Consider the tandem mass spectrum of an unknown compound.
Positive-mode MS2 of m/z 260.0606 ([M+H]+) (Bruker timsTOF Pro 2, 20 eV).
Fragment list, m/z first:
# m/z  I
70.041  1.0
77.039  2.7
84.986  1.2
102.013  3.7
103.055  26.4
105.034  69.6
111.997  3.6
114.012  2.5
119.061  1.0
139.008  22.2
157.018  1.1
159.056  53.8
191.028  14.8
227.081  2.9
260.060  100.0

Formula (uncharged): C11H9N5OS. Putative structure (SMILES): c1ccc(-c2nnc(CSc3nnc[nH]3)o2)cc1.
